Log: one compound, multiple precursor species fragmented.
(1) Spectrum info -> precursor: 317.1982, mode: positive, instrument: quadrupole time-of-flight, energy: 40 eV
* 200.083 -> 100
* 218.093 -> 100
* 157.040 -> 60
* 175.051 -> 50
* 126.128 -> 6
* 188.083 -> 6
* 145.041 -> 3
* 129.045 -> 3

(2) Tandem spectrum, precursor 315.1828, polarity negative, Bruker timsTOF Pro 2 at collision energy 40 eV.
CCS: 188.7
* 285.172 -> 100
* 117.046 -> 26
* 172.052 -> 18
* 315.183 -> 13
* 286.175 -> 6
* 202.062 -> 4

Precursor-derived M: 316.1909 from 317.1982 as [M+H]+; 316.1901 from 315.1828 as [M-H]-.
1. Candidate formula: C17H24N4O2
2. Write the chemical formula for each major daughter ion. from the [M-H]- precursor, 285.172 C16H21N4O-, 202.062 C10H8N3O2-, 172.052 C9H6N3O-, 117.046 C7H5N2-
3. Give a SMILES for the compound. CC1(C)CCN(CCNC(=O)c2ccc3[nH]c(CO)nc3c2)C1
